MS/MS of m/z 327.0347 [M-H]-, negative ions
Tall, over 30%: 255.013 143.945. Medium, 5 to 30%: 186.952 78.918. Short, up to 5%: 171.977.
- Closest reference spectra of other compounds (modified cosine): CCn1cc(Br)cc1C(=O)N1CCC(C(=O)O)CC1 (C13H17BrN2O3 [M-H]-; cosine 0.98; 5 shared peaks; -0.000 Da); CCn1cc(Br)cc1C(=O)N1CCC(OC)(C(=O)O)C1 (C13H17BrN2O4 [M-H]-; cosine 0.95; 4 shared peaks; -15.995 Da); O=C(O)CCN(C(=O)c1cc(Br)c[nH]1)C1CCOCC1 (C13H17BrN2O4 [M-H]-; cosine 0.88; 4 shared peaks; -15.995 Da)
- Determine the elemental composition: C13H17BrN2O3
- Notable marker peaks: 78.918 = bromide
- Functional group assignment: carboxylic acid, amide, piperidine, aryl bromide
- Give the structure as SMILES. Brc1cc(C(=O)N2CCCC(C(=O)O)C2)n(CC)c1
- Which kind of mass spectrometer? Bruker timsTOF Pro 2
- Which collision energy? 40 eV
- CCS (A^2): 177.8
